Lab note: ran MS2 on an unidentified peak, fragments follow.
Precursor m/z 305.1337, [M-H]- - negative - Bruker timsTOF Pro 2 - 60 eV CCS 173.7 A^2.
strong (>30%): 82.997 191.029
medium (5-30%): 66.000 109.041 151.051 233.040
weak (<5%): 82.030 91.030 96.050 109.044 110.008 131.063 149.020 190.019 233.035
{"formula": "C16H22N2O2S", "groups": "amide; thiophene", "smiles": "CCC(CC)C(NC(=O)c1c(C)noc1C)c1cccs1"}
